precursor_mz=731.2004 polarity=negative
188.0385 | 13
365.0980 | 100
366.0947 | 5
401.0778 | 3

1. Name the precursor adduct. [2M-H]-
2. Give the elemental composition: C17H19FN2O4S
3. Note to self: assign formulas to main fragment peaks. 365.0980 C17H18FN2O4S-
4. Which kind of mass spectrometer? Bruker timsTOF Pro 2
5. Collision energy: 40 eV
6. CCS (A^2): 262.6
